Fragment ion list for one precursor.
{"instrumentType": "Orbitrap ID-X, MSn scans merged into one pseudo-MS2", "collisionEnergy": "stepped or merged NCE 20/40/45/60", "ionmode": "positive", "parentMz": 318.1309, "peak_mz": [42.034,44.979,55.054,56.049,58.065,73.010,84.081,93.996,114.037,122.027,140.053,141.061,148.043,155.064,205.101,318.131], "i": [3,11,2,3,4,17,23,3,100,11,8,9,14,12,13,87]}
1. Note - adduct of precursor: [M+H]+
2. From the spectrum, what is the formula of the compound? C13H23N3O2S2
3. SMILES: Cc1nc(C)c(C(C)N(C)S(=O)(=O)N2CCCCC2)s1
